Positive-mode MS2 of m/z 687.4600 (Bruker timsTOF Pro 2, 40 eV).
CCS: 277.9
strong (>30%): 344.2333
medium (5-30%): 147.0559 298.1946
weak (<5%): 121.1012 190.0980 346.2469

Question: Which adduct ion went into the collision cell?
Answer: [2M+H]+
Question: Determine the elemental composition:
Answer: C20H29N3O2
Question: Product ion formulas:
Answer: 344.2333 C20H30N3O2+, 147.0559 C8H7N2O+, 121.1012 C9H13+
Question: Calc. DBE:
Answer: 8
Question: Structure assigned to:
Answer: 2-cyclopropyl-N-{3-ethoxyspiro[3.5]nonan-1-yl}-N-methylpyrimidine-5-carboxamide
Question: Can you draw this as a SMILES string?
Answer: CCOC1CC(N(C)C(=O)c2cnc(C3CC3)nc2)C12CCCCC2
